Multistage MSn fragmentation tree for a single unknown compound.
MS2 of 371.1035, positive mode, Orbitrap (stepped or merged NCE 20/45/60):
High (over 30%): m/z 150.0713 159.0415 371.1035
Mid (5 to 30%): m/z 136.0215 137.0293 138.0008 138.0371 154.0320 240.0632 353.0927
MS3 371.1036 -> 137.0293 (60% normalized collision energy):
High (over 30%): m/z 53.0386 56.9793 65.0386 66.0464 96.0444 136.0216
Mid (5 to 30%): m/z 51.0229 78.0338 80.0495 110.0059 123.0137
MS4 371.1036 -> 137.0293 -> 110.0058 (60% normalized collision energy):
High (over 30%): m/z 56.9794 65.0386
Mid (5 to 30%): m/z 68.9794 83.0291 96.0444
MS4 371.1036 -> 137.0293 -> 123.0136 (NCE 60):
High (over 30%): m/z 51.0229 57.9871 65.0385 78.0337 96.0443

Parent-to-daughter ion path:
C17H18F3N2O2S+ -(C10H11F3NO2)-> C7H7NS+ -(C2H3)-> C5H4NS+
C17H18F3N2O2S+ -(C10H11F3NO2)-> C7H7NS+ -(CH2)-> C6H5NS+
{"adduct": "[M+H]+", "formula": "C17H17F3N2O2S", "smiles": "CN(Cc1ccccc1C(F)(F)F)C(=O)c1cnc(C2CCCO2)s1"}
